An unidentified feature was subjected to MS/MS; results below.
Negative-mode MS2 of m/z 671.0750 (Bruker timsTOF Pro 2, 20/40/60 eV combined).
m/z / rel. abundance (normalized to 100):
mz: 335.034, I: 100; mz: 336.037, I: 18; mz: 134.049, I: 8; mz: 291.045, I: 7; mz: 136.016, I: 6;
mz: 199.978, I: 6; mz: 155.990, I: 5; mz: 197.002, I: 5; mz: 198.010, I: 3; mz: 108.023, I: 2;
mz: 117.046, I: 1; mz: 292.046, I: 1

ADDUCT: [2M-H]-
FORMULA: C14H12N2O6S
SMILES: NC(=O)c1ccccc1NS(=O)(=O)c1ccc(O)c(C(=O)O)c1
